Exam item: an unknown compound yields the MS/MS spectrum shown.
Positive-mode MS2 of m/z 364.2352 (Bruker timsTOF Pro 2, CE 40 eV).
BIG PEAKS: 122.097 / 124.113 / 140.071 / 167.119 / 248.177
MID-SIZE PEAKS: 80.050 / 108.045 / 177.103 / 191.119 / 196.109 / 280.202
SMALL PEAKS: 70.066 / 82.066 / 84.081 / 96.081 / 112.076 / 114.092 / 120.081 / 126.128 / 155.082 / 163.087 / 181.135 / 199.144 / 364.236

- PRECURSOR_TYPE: [M+H]+
- Write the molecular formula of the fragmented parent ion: C18H30N5O3+
- Formula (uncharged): C18H29N5O3
- Calc. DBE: 7
- Give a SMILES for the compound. COC1CC(c2nc(C)no2)N(CC(=O)NC2CCN(C3CC3)CC2)C1
